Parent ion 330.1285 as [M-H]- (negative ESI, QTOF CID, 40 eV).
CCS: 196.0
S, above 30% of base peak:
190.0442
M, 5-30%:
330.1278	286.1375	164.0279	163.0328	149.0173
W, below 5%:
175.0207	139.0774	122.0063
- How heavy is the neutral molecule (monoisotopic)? 331.1354
- Formulas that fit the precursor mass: C17H21N3O2S (+1.0 ppm), C12H22ClN7S (+3.6 ppm), C16H26ClNO2S (-4.5 ppm), C10H18FN9OS (+5.7 ppm), C10H26N3O5PS (+8.1 ppm); 52 CHNOPSFCl formulas within 10 ppm
- what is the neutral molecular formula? C17H21N3O2S
- Key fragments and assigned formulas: 286.1375 C16H20N3S-, 190.0442 C9H8N3S-, 164.0279 C7H6N3S-, 163.0328 C8H7N2S-, 149.0173 C7H5N2S-
- Structure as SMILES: Cc1cc2c(NC3CC4(CCC(C(=O)O)CC4)C3)ncnc2s1
